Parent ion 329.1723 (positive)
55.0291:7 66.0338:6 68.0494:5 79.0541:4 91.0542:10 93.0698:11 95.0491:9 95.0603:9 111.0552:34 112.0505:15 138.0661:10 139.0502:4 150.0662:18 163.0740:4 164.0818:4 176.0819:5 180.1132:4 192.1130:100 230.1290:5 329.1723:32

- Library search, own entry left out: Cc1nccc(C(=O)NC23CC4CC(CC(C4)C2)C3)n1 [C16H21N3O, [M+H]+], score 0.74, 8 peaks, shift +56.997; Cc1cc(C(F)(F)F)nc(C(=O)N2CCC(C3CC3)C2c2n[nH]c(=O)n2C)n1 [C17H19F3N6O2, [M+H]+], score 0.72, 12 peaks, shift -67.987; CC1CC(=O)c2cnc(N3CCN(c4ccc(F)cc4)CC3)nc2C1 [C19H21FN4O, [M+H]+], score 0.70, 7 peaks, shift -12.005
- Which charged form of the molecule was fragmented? [M+H]+
- From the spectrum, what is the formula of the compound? C16H20N6O2
- Detected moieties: amide; pyrrolidine; pyrimidine
- What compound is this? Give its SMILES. Cc1ccnc(C(=O)N2CCC(C3CC3)C2c2n[nH]c(=O)n2C)n1
- Instrument: Orbitrap ID-X, MSn scans merged into one pseudo-MS2
- Which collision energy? NCE 20/30/40/60 merged
